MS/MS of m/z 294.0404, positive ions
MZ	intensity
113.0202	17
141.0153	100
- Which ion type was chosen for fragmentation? [M+H-NH3]+
- Possible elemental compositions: C14H12F2N2O2S (+3.0 ppm), C11H10F4N2O4 (+6.5 ppm), C7H12F5N4O2P (-6.9 ppm), C10H19N2O3PS2 (+7.1 ppm); 75 CHNOPSFCl formulas within 10 ppm
- What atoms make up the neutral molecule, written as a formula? C14H12F2N2O2S
- Top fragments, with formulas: 141.0153 C7H3F2O+; 113.0202 C6H3F2+
- Suggested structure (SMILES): Cc1sc(NC(=O)c2cc(F)ccc2F)c(C(N)=O)c1C
- Instrument: Bruker timsTOF Pro 2
- Which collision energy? 40 eV
- Collision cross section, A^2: 157.5
